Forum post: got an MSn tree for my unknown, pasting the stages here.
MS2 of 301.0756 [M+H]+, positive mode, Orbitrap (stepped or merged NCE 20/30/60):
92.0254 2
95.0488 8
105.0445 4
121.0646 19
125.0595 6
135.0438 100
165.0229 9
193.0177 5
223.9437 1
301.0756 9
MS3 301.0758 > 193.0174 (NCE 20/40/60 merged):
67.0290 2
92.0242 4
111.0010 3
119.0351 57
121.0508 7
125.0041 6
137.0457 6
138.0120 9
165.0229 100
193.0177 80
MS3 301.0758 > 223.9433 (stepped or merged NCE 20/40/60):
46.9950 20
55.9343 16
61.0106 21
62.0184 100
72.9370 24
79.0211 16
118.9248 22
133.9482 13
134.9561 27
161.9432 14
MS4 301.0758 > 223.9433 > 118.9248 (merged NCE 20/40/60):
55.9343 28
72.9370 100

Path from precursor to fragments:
C14H13N4O2S+ -(C7H8O)-> C7H5N4OS+
{"formula": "C14H12N4O2S", "smiles": "COc1ccc(C(=O)CSc2ncnc3nc[nH]c23)cc1"}
